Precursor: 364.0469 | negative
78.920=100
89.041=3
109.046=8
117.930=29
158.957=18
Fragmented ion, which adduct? [M-H]-
What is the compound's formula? C16H17BrFN3O
Indicative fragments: 78.920 = bromide
Please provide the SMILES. Cc1n[nH]c(C(=O)NC2(Cc3cccc(F)c3)CCC2)c1Br
Instrument: Bruker timsTOF Pro 2
CE: 60 eV
Collision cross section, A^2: 178.7
